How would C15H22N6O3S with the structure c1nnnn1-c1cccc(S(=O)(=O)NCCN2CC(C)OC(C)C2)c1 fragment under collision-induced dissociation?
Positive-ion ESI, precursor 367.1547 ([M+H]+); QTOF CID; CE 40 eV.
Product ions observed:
big peaks, > 30 %: 117.0451 / 142.1231 [C8H16NO+]
mid-size peaks, 5–30 %: 70.0651 [C4H8N+] / 84.0809 [C5H10N+] / 90.0339 / 98.0965 [C6H12N+] / 116.1074 [C6H14NO+] / 128.1076 [C7H14NO+] / 145.0508 [C7H5N4+] / 181.0074 / 224.0493
Ion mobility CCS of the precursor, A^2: 183.9
